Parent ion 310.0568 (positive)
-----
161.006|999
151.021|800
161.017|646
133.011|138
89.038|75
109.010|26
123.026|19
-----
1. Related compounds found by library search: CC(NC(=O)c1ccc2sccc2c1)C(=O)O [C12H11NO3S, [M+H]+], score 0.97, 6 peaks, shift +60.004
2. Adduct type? [M+H]+
3. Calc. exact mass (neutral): 309.0493
4. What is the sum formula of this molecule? C14H15NO3S2
5. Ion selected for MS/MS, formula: C14H16NO3S2+
6. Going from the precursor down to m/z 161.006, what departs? C5H11NO2S
7. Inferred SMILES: CS(=O)(=O)C1CCN(C(=O)c2ccc3sccc3c2)C1
8. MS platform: Orbitrap ID-X
9. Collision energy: NCE 60%
